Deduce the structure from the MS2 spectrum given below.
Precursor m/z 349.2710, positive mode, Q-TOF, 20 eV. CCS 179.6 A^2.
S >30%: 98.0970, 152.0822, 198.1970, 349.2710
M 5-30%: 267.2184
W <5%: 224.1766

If [M+H]+ is correct, the neutral compound is 349.2710 - 1.0073 = 348.2637 Da.
A 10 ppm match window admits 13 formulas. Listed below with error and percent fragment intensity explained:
C18H32N6O -0.1 ppm, 100%
C20H35F3O -0.8 ppm, 73%
C22H36O3 -7.8 ppm, 73%
In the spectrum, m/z 98.0970 is attributed to C6H12N+ from C18H32N6O, which C22H36O3 cannot reproduce.
C18H32N6O (-0.1 ppm, RDBE 6) gives the best fit to the product ions.
Assigned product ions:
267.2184 C14H27N4O+, loss of C4H6N2
224.1766 C12H22N3O+, loss of C6H11N3
198.1970 C11H24N3+, loss of C7H9N3O
152.0822 C7H10N3O+, loss of C11H23N3
98.0970 C6H12N+, loss of C12H21N5O
Here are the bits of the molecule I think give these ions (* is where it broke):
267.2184 *CCNC(=O)N1CCC(CN2CCN(C)CC2)CC1
224.1766 *C(=O)N1CCC(CN2CCN(C)CC2)CC1
198.1970 *N1CCC(CN2CCN(C)CC2)CC1
152.0822 *C(=O)NCCn1cc(C)cn1
Verdict: N-[2-(4-methyl-1H-pyrazol-1-yl)ethyl]-4-[(4-methylpiperazin-1-yl)methyl]piperidine-1-carboxamide, formula C18H32N6O, SMILES Cc1cnn(CCNC(=O)N2CCC(CN3CCN(C)CC3)CC2)c1.
